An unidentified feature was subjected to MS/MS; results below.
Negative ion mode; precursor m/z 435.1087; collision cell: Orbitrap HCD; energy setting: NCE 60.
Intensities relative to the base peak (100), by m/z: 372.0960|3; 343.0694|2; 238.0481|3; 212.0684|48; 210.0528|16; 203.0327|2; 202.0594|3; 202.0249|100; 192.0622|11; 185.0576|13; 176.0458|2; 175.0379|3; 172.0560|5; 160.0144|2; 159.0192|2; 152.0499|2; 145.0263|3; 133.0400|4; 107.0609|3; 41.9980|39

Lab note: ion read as [M-H]-, so M = 435.1087 + 1.0073 = 436.1160 Da.
Mass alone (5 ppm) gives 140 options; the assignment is C20H16F4N4O3, error +0.3 ppm, RDBE 13.
Interpretation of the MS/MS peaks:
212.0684 C11H9F3N-, loss of C9H6FN3O3
210.0528 C11H7F3N-, loss of C9H8FN3O3
192.0622 C11H8F2N-, loss of C9H7F2N3O3
185.0576 C10H8F3-, loss of C10H7FN4O3
41.9980 CNO-, loss of C19H15F4N3O2; cyanate
What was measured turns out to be Cc1cc(C(=O)N2CCC(F)(c3cccc(C(F)(F)F)c3)C2)nc2[nH]c(=O)[nH]c(=O)c12, i.e. C20H16F4N4O3.
